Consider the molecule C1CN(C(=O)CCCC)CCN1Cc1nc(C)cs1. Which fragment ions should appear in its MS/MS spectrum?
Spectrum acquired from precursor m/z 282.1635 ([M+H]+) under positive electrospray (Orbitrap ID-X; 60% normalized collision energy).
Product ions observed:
44.0493, 0.05
56.0492, 0.13
57.0696, 0.24
58.0649, 0.03
70.0648, 0.15
72.0025, 0.03
82.0648, 0.05
84.0679, 0.04
85.0645, 0.06
99.0913, 1.00
112.0212, 0.15
128.1068, 0.06
154.1224, 0.04
183.1490, 0.06
